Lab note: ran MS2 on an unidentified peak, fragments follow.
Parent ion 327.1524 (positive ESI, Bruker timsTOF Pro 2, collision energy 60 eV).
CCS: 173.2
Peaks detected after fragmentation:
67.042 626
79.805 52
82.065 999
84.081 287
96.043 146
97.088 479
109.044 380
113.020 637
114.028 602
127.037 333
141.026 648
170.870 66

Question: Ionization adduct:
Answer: [M+H]+
Question: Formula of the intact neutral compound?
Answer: C16H20F2N2O3
Question: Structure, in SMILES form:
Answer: CC(Oc1ccc(F)c(F)c1)C(=O)N1CCC(CC(N)=O)CC1
